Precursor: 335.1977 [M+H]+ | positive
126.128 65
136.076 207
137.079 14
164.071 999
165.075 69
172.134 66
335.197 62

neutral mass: 334.1893
candidate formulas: C11H26N8O2S (+1.4 ppm), C18H32ClFS (+2.1 ppm), C18H26N2O4 (+3.5 ppm); 29 CHNOPSFCl formulas within 10 ppm
formula: C18H26N2O4
smiles: O=C(Cc1c(C)cc(C)[nH]c1=O)NC(C(=O)O)C1CCCCCC1
instrument: Bruker timsTOF Pro 2
collision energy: 20 eV
ccs: 186.1
